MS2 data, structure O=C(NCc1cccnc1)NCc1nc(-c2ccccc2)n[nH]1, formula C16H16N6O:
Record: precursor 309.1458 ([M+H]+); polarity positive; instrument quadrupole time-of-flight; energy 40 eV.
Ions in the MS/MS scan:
176.0827 2
175.0993 6 C9H11N4+
158.0720 100 C9H8N3+
146.0721 5 C8H8N3+
135.0566 9 C7H7N2O+
130.0662 3
109.0768 3 C6H9N2+
104.0500 42
92.0501 6 C6H6N+
CCS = 167.4
